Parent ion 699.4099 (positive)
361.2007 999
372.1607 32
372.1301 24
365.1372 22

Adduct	[2M+Na]+
Formula	C20H26N4O
Fragments	361.2007 C20H26N4NaO+
Rdbe	10
Instrument	Bruker timsTOF Pro 2
Collision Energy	40 eV
Ccs	261.0
